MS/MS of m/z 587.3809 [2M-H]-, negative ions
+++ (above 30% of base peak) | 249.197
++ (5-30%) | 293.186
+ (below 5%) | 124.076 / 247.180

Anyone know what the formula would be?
C16H26N2O3
Predicted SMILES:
C1(C(=O)O)(C(=O)NCC2CCC(CN)CC2)CC=CCC1
Instrument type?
Bruker timsTOF Pro 2
Which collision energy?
40 eV
Collision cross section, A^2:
253.8
